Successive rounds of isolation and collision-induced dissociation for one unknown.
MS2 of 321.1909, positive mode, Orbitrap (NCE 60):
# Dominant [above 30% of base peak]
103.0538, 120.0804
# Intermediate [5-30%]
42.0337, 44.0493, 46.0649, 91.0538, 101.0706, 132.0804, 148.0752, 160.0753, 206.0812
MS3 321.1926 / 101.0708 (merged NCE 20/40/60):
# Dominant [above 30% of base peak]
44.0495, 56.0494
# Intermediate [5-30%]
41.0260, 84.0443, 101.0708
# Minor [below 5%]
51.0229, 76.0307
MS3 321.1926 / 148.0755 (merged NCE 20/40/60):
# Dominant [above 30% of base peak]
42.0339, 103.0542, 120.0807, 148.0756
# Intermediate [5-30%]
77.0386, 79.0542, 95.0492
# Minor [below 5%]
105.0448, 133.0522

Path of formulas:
C16H25N4O3+, minus C12H16N2O2 gives C4H9N2O+
C16H25N4O3+, minus C7H15N3O2 gives C9H10NO+
ADDUCT	[M+H]+
FORMULA	C16H24N4O3
SMILES	CC(NC(=O)CNC(C)(C(N)=O)c1ccccc1)C(=O)N(C)C
